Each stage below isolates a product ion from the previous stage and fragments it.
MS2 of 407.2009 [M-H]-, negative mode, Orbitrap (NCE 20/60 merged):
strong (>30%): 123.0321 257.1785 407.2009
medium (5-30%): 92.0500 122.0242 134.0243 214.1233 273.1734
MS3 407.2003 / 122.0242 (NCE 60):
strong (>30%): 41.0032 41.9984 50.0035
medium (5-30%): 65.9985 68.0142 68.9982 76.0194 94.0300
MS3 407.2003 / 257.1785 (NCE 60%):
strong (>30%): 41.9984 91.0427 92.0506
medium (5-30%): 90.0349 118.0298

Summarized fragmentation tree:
C21H31N2O4S-, minus C4H8NO3S gives C17H23NO-
1. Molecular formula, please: C21H32N2O4S
2. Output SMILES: CCCCC1CCC(C(=O)Nc2ccc(S(=O)(=O)N3CCOCC3)cc2)CC1
